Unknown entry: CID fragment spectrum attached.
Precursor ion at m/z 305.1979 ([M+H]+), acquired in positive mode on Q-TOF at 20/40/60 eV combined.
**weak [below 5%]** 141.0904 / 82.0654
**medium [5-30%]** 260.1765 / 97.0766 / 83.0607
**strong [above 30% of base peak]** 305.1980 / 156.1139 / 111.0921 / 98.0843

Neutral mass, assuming [M+H]+: 305.1979 - 1.0073 = 304.1906 Da.
We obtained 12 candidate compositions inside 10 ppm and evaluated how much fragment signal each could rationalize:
C13H25FN4O3 -1.5 ppm, 100%
C16H24N4O2 +2.3 ppm, 100%
C14H29N2O3P -3.1 ppm, 100%
Result: C16H24N4O2 (+2.3 ppm, RDBE 7). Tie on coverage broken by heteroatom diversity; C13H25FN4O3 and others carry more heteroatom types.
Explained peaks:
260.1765 C15H22N3O+, loss of formamide (or NH3 + CO) (CH3NO)
156.1139 C7H14N3O+, loss of C9H11NO
111.0921 C6H11N2+, loss of C10H14N2O2
98.0843 C5H10N2+, loss of C11H15N2O2
97.0766 C5H9N2+, loss of C11H16N2O2
83.0607 C4H7N2+, loss of C12H18N2O2
82.0654 C5H8N+, loss of C11H17N3O2
These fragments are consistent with 2-[4-(carbamoylmethyl)piperazin-1-yl]-N-(3-ethylphenyl)acetamide, C16H24N4O2 (CCc1cccc(NC(=O)CN2CCN(CC(N)=O)CC2)c1).
